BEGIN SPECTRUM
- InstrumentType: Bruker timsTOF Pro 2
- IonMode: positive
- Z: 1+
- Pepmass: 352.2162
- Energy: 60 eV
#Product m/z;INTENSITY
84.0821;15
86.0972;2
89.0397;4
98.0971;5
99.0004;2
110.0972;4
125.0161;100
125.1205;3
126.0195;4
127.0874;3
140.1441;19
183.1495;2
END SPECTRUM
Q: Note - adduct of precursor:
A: [M+H]+
Q: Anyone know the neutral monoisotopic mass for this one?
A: 351.2077
Q: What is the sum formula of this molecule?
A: C19H30ClN3O
Q: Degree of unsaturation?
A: 6
Q: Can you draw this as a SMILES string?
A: CCC(NC(=O)NC1CCN(CC(C)C)CC1)c1ccc(Cl)cc1
Q: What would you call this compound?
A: 1-[1-(4-chlorophenyl)propyl]-3-[1-(2-methylpropyl)piperidin-4-yl]urea
